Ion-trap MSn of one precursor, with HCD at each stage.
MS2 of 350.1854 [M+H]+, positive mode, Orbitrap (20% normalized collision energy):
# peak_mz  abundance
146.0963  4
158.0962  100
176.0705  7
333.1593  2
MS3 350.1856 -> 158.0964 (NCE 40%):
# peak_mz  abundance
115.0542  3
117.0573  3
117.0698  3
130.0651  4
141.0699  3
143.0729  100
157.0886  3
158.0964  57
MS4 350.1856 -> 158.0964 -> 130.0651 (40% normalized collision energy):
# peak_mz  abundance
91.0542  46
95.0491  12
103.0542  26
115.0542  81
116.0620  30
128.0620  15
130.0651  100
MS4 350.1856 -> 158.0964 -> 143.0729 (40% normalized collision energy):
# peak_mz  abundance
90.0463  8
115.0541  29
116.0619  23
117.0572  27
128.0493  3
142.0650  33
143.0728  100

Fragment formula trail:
C21H24N3O2+ -(C10H12N2O2)-> C11H12N+ -(C2H4)-> C9H8N+
C21H24N3O2+ -(C10H12N2O2)-> C11H12N+ -(CH3)-> C10H9N+
formula: C21H23N3O2
class: Indoles and derivatives / Tryptamines and derivatives
smiles: Cc1[nH]c2ccccc2c1CCNCc1ccc(C=CC(=O)NO)cc1
name: Panobinostat
